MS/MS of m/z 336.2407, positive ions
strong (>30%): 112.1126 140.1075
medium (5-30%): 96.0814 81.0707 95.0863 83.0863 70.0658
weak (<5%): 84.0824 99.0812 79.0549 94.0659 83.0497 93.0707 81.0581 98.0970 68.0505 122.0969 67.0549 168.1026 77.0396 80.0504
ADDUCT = [M+H]+
NEUTRAL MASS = 335.2321
CANDIDATE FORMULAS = C14H30FN5O3 (+0.5 ppm), C17H29N5O2 (+3.9 ppm), C17H37NOS2 (+5.3 ppm), C12H30ClN9 (+6.4 ppm), C12H27F2N9 (-6.9 ppm); 10 CHNOPSFCl formulas within 10 ppm
FORMULA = C17H29N5O2
SMILES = CN(C)C(CNC(=O)CN1CCCCCCC1=O)c1cnn(C)c1
INSTRUMENT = Bruker timsTOF Pro 2
COLLISION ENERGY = 60 eV
